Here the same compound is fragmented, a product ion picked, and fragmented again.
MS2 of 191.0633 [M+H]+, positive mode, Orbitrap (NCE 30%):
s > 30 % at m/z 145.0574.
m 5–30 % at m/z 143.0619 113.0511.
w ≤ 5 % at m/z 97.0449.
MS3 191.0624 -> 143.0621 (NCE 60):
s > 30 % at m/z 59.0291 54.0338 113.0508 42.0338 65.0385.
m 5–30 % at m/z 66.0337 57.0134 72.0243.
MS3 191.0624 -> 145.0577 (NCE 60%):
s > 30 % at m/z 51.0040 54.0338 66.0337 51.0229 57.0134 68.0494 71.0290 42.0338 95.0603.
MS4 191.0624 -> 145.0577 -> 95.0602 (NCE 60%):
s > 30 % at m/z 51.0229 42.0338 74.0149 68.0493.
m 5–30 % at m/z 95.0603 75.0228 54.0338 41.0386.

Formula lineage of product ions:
C7H9F2N2O2+ -(CH2O2)-> C6H7F2N2+ -(CF2)-> C5H7N2+
Deduce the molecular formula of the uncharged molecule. C7H8F2N2O2. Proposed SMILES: C(C(=O)O)n1nc(C)cc1C(F)F.
